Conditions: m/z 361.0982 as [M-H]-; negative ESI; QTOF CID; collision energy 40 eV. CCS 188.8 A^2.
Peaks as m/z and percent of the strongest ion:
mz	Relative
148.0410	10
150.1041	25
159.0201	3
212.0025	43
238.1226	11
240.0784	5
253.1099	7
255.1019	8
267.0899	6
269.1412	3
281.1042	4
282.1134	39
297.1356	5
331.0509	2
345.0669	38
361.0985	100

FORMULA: C16H18N4O4S
SMILES: Cn1c(=O)oc2cc(S(=O)(=O)Nc3cnc(C(C)(C)C)nc3)ccc21
NAME: N-(2-tert-butylpyrimidin-5-yl)-3-methyl-2-oxo-2,3-dihydro-1,3-benzoxazole-6-sulfonamide
